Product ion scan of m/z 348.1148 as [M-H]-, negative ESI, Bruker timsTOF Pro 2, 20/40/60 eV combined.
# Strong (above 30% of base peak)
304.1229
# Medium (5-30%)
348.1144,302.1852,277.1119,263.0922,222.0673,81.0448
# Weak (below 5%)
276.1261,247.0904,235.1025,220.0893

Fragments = 304.1229 C16H19ClN3O-, 276.1261 C15H19ClN3-, 222.0673 C13H8N3O-, 81.0448 C4H5N2-
Neutral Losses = CO2 (carbon dioxide) to 304.1229
Formula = C17H20ClN3O3
Rdbe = 9
Groups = carboxylic acid; amide; benzene ring; pyrazole; aryl chloride
Smiles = CC(C)CN(Cc1cccc(Cl)c1)C(=O)c1cc(C(=O)O)nn1C
Name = 5-{[(3-chlorophenyl)methyl](2-methylpropyl)carbamoyl}-1-methyl-1H-pyrazole-3-carboxylic acid
